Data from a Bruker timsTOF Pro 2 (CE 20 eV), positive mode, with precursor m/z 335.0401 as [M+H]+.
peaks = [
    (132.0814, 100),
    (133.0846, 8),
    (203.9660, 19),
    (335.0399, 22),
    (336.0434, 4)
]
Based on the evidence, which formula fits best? C15H15BrN2O2. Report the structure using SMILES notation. CN(C(=O)c1ccoc1Br)C1CCCc2cccnc21.
